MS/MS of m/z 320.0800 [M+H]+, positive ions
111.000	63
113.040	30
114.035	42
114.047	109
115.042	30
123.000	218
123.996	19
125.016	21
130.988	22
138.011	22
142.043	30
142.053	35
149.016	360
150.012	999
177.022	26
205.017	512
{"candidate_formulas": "C15H14ClN3O3 (+1.1 ppm), C15H17Cl2F2N (+6.6 ppm), C7H19FN5O2PS2 (+8.0 ppm), C8H8F3N9O2 (-8.1 ppm), C9H12F2N7O2P (-9.7 ppm); 67 CHNOPSFCl formulas within 10 ppm", "formula": "C15H14ClN3O3", "precursor_ion": "C15H15ClN3O3+", "rdbe": "10", "smiles": "O=C(O)C1CCCN1C(=O)c1cc(-c2ccccc2Cl)[nH]n1", "instrument": "Bruker timsTOF Pro 2", "collision_energy": "60 eV", "ccs": "171.6"}
